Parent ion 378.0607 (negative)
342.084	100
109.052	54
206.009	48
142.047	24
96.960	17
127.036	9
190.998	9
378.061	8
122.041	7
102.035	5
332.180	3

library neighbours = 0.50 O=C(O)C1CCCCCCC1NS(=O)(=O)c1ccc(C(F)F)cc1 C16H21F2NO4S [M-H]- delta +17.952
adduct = [M+Cl]-
candidate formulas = C13H15F2N5O2S (-0.4 ppm), C13H21ClF2NO3P (-0.8 ppm), C12H22FNO5S2 (-3.0 ppm), C16H17N5S2 (-3.6 ppm), C9H19Cl2N7O3 (-3.9 ppm); 39 CHNOPSFCl formulas within 5 ppm
formula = C13H15F2N5O2S
fragments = 342.084 C13H14F2N5O2S-, 206.009 C7H6F2NO2S-, 109.052 C4H5N4-
smiles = FC(F)c1cccc(S(=O)(=O)N2CCN(c3ncn[nH]3)CC2)c1
instrument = Orbitrap ID-X
collision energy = NCE 15/20/60 merged
